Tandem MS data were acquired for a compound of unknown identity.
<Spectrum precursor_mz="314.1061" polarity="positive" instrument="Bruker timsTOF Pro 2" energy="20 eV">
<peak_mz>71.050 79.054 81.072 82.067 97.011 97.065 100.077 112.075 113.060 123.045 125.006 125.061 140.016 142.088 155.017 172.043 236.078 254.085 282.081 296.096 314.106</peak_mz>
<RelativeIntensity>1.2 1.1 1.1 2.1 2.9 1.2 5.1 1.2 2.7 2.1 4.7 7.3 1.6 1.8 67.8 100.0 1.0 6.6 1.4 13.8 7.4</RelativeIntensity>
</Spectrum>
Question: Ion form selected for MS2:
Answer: [M+H]+
Question: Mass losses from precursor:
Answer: H2O (water) to 296.096, C2H4O2 (acetic acid) to 254.085
Question: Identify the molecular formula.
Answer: C14H19NO5S
Question: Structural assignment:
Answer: COCc1csc(C(=O)NC2(CC(=O)O)CCOCC2)c1
Question: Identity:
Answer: 2-{4-[4-(methoxymethyl)thiophene-2-amido]oxan-4-yl}acetic acid
